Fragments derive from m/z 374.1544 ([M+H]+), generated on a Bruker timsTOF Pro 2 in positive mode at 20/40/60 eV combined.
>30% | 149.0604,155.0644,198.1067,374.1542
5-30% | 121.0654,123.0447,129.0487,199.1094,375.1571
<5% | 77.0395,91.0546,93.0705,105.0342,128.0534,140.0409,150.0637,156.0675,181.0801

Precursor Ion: C19H24N3O3S+
Diagnostic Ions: 91.0546 = benzyl/tropylium; 77.0395 = phenyl
Formula: C19H23N3O3S
Groups: amide, aniline nitrogen, benzene ring, piperazine, thiazole
Smiles: CCc1cnc(N2CCN(C(=O)Cc3ccc4c(c3)OCCO4)CC2)s1
